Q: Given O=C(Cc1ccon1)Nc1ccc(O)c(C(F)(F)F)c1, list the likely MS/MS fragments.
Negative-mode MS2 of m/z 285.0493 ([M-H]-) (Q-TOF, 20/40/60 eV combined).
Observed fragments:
154.011:8 176.015:12 194.042:8 196.022:19 202.016:31 217.042:14 222.037:29 242.041:10 245.037:12 257.054:12 265.043:15 285.050:100
CCS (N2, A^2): 157.0
